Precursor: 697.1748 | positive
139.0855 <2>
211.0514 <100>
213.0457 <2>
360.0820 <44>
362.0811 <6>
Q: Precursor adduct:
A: [2M+Na]+
Q: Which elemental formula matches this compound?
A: C15H19N3O2S2
Q: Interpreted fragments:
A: 211.0514 C7H12N2NaO2S+
Q: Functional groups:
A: amide; thioether; benzene ring; thiazole
Q: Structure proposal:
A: c12ccccc1nc(CSCC(=O)NCC(=O)NC(C)C)s2
Q: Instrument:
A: Bruker timsTOF Pro 2
Q: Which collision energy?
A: 60 eV
Q: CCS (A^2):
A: 241.1
